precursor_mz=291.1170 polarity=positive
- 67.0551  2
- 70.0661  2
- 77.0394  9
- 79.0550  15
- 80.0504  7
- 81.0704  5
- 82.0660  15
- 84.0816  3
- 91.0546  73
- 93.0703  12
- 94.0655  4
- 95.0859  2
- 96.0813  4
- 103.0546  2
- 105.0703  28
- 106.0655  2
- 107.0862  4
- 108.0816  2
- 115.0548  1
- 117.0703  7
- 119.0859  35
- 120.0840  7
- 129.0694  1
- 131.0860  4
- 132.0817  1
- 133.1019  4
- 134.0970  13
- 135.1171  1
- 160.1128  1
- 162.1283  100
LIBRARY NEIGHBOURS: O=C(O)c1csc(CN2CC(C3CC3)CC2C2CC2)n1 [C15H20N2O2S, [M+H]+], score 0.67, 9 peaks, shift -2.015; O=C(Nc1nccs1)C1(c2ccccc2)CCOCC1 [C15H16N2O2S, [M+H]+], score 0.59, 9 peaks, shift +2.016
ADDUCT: [M+H]+
NEUTRAL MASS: 290.1089
FORMULA: C15H18N2O2S
PRECURSOR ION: C15H19N2O2S+
FRAGMENTS: 162.1283 C11H16N+, 119.0859 C9H11+, 105.0703 C8H9+, 91.0546 C7H7+, 79.0550 C6H7+
SMILES: C1=CC2CCC1C1CN(Cc3nc(C(=O)O)cs3)CC21
INSTRUMENT: Bruker timsTOF Pro 2
COLLISION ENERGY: 60 eV
CCS: 164.0
